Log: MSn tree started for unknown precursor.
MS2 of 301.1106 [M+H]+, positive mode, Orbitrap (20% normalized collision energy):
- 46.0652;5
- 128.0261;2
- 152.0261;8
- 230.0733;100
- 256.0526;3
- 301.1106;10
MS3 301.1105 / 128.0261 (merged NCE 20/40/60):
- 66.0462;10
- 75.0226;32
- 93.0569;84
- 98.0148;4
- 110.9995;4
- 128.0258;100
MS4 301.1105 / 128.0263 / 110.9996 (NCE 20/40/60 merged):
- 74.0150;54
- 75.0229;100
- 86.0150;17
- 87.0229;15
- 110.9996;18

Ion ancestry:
C17H18ClN2O+, minus C11H11NO gives C6H7ClN+, minus H3N gives C6H4Cl+
1. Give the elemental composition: C17H17ClN2O
2. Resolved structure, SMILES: c1cc2c(cc1Cl)C(C)(c1ccccc1)OC(=NCC)N2
3. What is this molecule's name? 6-chloro-N-ethyl-4-methyl-4-phenyl-3,1-benzoxazin-2-amine
